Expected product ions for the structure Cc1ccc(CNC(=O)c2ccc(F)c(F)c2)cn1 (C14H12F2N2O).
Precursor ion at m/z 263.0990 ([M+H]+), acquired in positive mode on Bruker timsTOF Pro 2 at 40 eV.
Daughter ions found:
77.039/149 C6H5+; 79.055/111; 92.049/22 C6H6N+; 94.065/100 C6H8N+; 106.065/676 C7H8N+; 107.073/303 C7H9N+; 113.020/315 C6H3F2+; 121.076/103 C7H9N2+; 122.060/33; 124.076/33; 131.061/35 C8H7N2+; 141.015/999 C7H3F2O+; 203.054/24; 218.078/20; 245.089/114 C14H11F2N2+; 263.099/79 C14H13F2N2O+
CCS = 161.6
